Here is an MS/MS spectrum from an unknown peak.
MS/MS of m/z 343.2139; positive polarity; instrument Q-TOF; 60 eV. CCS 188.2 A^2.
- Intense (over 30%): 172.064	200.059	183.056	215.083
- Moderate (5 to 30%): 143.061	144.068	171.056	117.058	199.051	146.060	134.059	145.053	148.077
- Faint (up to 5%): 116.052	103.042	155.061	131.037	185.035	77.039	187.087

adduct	[M+H]+
precursor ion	C19H27N4O2+
diagnostic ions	77.039 = phenyl
formula	C19H26N4O2
rdbe	9
smiles	COc1ccccc1-n1ncc(C(=O)N(C)C2CCN(C)CC2)c1C
